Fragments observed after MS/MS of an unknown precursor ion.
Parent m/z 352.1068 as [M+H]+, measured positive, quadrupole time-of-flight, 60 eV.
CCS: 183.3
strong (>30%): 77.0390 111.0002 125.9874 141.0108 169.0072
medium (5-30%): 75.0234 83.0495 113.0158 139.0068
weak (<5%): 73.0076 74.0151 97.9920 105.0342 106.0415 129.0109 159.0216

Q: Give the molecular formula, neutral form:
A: C16H18ClN3O4
Q: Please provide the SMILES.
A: O=C(NCC1CCOC1c1nc(C)no1)c1ccc(Cl)c(OC)c1
